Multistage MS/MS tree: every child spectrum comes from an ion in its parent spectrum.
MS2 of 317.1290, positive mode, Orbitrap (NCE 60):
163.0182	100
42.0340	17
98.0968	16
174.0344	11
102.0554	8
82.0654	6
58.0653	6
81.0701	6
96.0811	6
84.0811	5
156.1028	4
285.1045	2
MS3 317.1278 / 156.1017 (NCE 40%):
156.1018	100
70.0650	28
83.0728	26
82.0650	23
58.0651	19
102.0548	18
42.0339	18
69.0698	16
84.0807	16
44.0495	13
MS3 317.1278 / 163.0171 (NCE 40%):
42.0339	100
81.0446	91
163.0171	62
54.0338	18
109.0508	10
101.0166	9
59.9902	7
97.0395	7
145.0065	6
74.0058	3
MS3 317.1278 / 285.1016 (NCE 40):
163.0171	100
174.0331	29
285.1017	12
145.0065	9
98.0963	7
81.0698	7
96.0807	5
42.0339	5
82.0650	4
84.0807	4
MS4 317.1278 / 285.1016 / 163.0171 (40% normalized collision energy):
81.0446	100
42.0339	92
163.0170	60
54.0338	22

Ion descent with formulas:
C12H21N4O4S+, minus C4H7N3O2S gives C8H14NO2+
C12H21N4O4S+, minus CH4O gives C11H17N4O3S+
Ion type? [M+H]+. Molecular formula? C12H20N4O4S. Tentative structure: COC(=O)N1CCC(CNS(=O)(=O)c2cn(C)cn2)CC1.
